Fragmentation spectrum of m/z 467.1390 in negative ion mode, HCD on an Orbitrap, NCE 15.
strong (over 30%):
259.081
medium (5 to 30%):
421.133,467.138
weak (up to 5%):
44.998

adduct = [M+HCOO]-
formula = C17H26O12
fragments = 421.133 C17H25O12-, 259.081 C11H15O7-, 44.998 CHO2-
rdbe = 5
class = Lipids and lipid-like molecules > Prenol lipids > Terpene glycosides
np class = Terpenoids / Monoterpenoids / Iridoids monoterpenoids
groups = ester; alcohol; methoxy; glycoside
smiles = COC(=O)C1=COC(OC2OC(CO)C(O)C(O)C2O)C2C(CO)C(O)C(O)C12
reported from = Nyctanthes arbor-tristis, Morinda coreia
